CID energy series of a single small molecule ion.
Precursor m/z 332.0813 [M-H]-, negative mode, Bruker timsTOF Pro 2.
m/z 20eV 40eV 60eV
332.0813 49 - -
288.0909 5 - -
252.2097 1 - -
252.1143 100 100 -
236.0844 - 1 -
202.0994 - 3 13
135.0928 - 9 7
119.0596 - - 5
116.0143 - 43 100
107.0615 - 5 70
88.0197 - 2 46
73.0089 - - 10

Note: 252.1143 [C15H14N3O-] is the top peak at low CE, replaced by 116.0143 [C7H2NO-] once the energy is high.
{"fragments": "252.1143 C15H14N3O-; 116.0143 C7H2NO-; 88.0197 C6H2N-; 73.0089 C6H-", "formula": "C16H16ClN3O3", "smiles": "Cc1ncc(C(=O)Nc2ccc(Cl)c(C(=O)O)c2)c(C(C)C)n1"}
